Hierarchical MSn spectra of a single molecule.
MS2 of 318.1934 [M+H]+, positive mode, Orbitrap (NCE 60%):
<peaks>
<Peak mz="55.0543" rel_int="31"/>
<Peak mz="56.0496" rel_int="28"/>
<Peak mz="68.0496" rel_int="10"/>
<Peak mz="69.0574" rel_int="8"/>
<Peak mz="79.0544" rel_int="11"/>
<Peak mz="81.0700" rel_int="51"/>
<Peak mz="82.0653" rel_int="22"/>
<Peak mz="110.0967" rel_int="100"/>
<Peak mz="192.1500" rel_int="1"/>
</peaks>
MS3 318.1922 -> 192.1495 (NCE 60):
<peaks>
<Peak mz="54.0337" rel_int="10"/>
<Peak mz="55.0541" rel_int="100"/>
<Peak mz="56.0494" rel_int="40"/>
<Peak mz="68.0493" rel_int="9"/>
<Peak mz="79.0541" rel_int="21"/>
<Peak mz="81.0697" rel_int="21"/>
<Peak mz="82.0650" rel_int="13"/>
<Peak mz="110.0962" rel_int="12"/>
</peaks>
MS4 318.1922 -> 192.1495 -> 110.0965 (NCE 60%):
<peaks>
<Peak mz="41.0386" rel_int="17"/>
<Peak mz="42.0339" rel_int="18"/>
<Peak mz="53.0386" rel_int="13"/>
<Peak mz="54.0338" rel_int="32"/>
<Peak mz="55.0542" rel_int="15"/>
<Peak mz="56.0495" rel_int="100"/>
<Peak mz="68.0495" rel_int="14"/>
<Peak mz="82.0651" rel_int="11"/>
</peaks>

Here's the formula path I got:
C16H24N5O2+ -(C5H6N2O2)-> C11H18N3+ -(C4H6N2)-> C7H12N+
Question: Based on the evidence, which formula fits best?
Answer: C16H23N5O2
Question: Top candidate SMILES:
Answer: C1CN(CCn2cc(C)cn2)CCC1Oc1ncc(OC)cn1
